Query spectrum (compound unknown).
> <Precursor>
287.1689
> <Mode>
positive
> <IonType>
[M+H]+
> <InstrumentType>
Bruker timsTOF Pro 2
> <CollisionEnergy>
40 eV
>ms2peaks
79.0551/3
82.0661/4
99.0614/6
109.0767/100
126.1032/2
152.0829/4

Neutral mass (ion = [M+H]+): 287.1689 - 1.0073 = 286.1616 Da.
The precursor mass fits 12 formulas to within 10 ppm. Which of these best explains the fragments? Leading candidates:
C13H20F2N4O +3.9 ppm, 100%
C13H23FN4S -3.9 ppm, 96%
C16H19FN4 +7.9 ppm, 96%
No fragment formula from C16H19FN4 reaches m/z 152.0829, yet C13H20F2N4O explains it as C7H10N3O+.
Going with C13H20F2N4O here - most fragments fit it, +3.9 ppm off, RDBE 5.
Proposed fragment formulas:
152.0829 C7H10N3O+, loss of C6H11F2N
99.0614 C6H8F+, loss of C7H13FN4O
82.0661 C5H8N+, loss of C8H13F2N3O
Annotated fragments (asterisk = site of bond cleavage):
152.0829 *C(=O)NCCc1cnn(C)c1
Record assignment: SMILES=Cn1cc(CCNC(=O)NC2CCC(F)(F)CC2)cn1; formula=C13H20F2N4O
